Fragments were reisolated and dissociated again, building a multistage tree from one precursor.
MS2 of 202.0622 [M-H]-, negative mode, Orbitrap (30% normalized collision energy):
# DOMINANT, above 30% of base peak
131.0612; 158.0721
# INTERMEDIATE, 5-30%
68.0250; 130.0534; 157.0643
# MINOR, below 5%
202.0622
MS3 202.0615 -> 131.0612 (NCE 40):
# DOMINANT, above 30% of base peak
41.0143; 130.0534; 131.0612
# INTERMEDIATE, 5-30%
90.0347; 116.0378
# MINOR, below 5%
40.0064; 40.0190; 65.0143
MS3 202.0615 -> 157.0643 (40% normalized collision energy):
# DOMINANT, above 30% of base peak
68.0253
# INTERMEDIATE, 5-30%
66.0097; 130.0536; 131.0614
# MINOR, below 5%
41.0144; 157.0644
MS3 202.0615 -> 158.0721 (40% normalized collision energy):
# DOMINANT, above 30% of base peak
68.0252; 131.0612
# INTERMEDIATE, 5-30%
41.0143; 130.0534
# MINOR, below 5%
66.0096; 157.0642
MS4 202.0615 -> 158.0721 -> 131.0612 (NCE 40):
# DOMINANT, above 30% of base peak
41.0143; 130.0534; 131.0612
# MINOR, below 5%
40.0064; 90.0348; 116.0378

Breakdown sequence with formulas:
C10H8N3O2- -(CHO2)-> C9H7N3-
C10H8N3O2- -(CO2)-> C9H8N3- -(CHN)-> C8H7N2-
Assigned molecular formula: C10H9N3O2. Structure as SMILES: n1(-c2ccc(C(=O)O)c(C)c2)cncn1.
